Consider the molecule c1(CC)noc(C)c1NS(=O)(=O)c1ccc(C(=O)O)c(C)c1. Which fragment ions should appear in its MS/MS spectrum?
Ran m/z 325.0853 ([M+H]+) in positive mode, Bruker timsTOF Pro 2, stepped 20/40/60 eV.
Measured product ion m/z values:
<peaks>
{77.040, 32%} <C6H5+>
{79.055, 17%} <C6H7+>
{83.061, 19%} <C4H7N2+>
{94.030, 12%} <C5H4NO+>
{109.053, 14%} <C6H7NO+>
{110.061, 15%} <C6H8NO+>
{125.072, 58%} <C6H9N2O+>
{126.079, 100%} <C6H10N2O+>
{135.045, 39%} <C8H7O2+>
{183.012, 22%} <C8H7O3S+>
{307.075, 13%} <C14H15N2O4S+>
{325.086, 24%} <C14H17N2O5S+>
</peaks>
CCS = 175.5
